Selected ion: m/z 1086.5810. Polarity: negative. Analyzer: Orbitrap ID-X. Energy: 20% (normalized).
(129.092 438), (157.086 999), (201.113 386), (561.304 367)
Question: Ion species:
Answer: [M+HCOO]-
Question: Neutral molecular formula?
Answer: C53H87NO19
Question: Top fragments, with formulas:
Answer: 201.113 C10H17O4-, 157.086 C8H13O3-, 129.092 C7H13O2-
Question: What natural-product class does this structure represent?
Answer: Polyketides / Macrolides / Tylosins
Question: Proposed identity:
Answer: Tylvalosin
Question: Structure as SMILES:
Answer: C1(C)OC(OC2C(CC=O)CC(C)C(=O)C=CC(C)=CC(COC3OC(C)C(O)C(OC)C3OC)C(CC)OC(=O)CC(OC(C)=O)C2C)C(O)C(N(C)C)C1OC1CC(C)(O)C(OC(=O)CC(C)C)C(C)O1
Question: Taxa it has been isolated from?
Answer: Streptomyces thermotolerans
